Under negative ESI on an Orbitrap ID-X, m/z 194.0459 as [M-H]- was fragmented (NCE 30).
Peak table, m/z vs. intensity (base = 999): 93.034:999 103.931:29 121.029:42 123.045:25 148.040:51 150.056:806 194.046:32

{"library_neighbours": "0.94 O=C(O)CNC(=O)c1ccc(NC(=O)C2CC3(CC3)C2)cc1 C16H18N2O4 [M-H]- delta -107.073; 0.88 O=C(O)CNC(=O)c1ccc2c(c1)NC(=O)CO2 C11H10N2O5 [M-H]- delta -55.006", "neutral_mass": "195.0532", "formula": "C9H9NO4", "class": "Benzoic acids and derivatives", "smiles": "O=C(O)CNC(=O)c1cccc(O)c1", "name": "3-hydroxyhippuric acid"}
